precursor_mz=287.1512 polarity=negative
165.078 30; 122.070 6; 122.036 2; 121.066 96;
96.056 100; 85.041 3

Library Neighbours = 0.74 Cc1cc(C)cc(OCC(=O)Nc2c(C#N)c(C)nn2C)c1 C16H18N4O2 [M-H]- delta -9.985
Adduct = [M-H]-
Neutral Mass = 288.1586
Formula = C15H20N4O2
Precursor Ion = C15H19N4O2-
Fragments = 165.078 C7H9N4O-, 121.066 C8H9O-, 96.056 C4H6N3-
Groups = urea, benzene ring, pyrazole
Smiles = Cc1ccc(OCCNC(=O)NCc2cc[nH]n2)c(C)c1
Instrument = Bruker timsTOF Pro 2
Collision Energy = 20 eV
Ccs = 175.2
